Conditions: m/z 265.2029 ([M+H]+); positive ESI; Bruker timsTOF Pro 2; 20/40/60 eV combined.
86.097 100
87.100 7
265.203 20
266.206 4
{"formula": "C14H24N4O", "smiles": "C(C(=O)N1CCCC1Cn1cccn1)N(CC)CC"}
